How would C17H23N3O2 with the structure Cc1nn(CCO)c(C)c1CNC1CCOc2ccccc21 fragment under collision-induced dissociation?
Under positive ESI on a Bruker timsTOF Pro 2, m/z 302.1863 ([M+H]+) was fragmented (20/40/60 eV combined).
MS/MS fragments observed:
**major, > 30 %** 109.076 [C6H9N2+]	153.103 [C8H13N2O+]	302.186 [C17H24N3O2+]
**moderate, 5–30 %** 82.065	105.070 [C8H9+]	108.069 [C6H8N2+]	133.065 [C9H9O+]	141.103 [C7H13N2O+]
**minor, ≤ 5 %** 68.050 [C4H6N+]	94.065 [C6H8N+]	97.076 [C5H9N2+]	135.092 [C8H11N2+]
